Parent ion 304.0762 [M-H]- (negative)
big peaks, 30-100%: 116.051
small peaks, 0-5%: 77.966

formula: C14H15N3O3S
fragments: 116.051 C8H6N-
smiles: CC(C)c1cc(NS(=O)(=O)Cc2ccc(C#N)cc2)no1
instrument: Bruker timsTOF Pro 2
collision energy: 40 eV
ccs: 169.5
